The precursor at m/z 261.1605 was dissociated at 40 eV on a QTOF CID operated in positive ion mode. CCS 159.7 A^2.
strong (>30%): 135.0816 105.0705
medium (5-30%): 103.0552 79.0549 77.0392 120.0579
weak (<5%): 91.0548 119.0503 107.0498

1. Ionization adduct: [M+H]+
2. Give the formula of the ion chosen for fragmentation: C15H21N2O2+
3. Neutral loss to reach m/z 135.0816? C6H10N2O
4. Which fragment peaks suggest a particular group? 91.0548 = benzyl/tropylium, 77.0392 = phenyl
5. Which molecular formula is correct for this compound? C15H20N2O2
6. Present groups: methoxy; urea; benzene ring; alkyne
7. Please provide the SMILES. N(CCc1ccccc1OC)C(=O)NC(C#C)CC
